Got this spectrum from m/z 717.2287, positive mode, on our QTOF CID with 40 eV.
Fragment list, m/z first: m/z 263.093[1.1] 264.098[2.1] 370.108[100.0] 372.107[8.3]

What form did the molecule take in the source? [2M+Na]+
Which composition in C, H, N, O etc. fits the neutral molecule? C18H21NO4S
Propose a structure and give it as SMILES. COc1ccc(C(=O)Nc2cccc(CS(=O)(=O)C(C)C)c2)cc1
Annotated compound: 4-methoxy-N-{3-[(propane-2-sulfonyl)methyl]phenyl}benzamide
